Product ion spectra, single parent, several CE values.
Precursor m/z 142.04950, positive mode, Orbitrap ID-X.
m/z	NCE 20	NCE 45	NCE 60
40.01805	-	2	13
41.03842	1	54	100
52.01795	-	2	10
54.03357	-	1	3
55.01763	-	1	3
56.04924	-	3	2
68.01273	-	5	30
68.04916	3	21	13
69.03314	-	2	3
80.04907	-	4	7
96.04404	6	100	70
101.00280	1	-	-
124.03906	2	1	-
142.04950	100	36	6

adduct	[M+H]+
fragments	96.04404 C5H6NO+; 68.04916 C4H6N+; 68.01273 C3H2NO+; 40.01805 C2H2N+
formula	C6H7NO3
smiles	CCc1nc(C(=O)O)co1
